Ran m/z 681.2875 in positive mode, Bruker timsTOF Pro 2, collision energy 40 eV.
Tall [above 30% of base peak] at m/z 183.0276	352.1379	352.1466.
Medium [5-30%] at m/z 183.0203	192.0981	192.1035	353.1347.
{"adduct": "[2M+Na]+", "formula": "C16H19N5O3", "smiles": "COCCN(Cc1ccc(C)o1)C(=O)Nc1nnc2ccccn12", "name": "3-(2-methoxyethyl)-3-[(5-methylfuran-2-yl)methyl]-1-{[1,2,4]triazolo[4,3-a]pyridin-3-yl}urea"}
